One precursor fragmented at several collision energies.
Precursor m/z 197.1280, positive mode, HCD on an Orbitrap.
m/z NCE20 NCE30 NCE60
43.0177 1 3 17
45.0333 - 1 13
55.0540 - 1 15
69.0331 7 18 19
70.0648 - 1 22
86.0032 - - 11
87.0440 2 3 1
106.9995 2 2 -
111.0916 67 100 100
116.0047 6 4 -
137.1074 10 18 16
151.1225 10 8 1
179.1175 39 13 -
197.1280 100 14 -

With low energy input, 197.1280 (C10H17N2O2+) is the prominent product ion; with high energy input, 111.0916 (C6H11N2+) is.
- Adduct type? [M+H]+
- Which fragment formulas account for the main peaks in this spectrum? 179.1175 C10H15N2O+, 151.1225 C9H15N2+, 137.1074 C8H13N2+, 111.0916 C6H11N2+, 69.0331 C4H5O+, 55.0540 C4H7+, 45.0333 C2H5O+, 43.0177 C2H3O+
- Formula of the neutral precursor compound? C10H16N2O2
- Enter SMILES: Cc1nn(C(C)CC(=O)O)c(C)c1C
- Compound: 3-(3,4,5-Trimethyl-pyrazol-1-yl)-butyric acid
